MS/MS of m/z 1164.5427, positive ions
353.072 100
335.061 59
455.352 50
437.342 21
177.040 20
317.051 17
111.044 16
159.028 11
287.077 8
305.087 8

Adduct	[M+NH4]+
Neutral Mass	1146.5094
Formula	C54H82O26
Fragments	455.352 C30H47O3+, 437.342 C30H45O2+, 111.044 C6H7O2+
Class	Prenol lipids / Terpene glycosides
Smiles	CC1OC(OC2C(OC3C(OC4C(OC5CCC6(C)C(CCC7(C)C6CC=C6C8CC(C)(C(=O)O)CCC8(C)CCC67C)C5(C)CO)OC(C(=O)O)C(O)C4O)OC(C(=O)O)C(O)C3O)OC(C(=O)O)C(O)C2O)C(O)C(O)C1O
Instrument	Orbitrap ID-X
Collision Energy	NCE 15
